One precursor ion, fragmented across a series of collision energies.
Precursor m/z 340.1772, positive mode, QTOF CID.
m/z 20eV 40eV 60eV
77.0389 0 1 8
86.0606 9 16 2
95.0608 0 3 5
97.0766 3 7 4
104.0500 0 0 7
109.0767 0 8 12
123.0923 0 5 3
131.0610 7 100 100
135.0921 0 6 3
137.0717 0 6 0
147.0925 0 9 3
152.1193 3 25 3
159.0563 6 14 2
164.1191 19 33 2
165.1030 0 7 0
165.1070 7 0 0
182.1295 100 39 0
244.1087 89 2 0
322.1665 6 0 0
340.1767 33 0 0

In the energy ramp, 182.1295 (C9H16N3O+) starts as the base peak and 131.0610 (C8H7N2+) ends as it.
- Which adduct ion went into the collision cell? [M+H]+
- Exercise: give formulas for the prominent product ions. 244.1087 C13H14N3O2+, 182.1295 C9H16N3O+, 164.1191 C9H14N3+, 159.0563 C9H7N2O+, 152.1193 C8H14N3+, 131.0610 C8H7N2+, 109.0767 C6H9N2+, 86.0606 C4H8NO+
- Which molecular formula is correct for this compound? C18H21N5O2
- Structure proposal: Cc1c(C2OCCC2NC(=O)Cc2ccc3[nH]ncc3c2)cnn1C
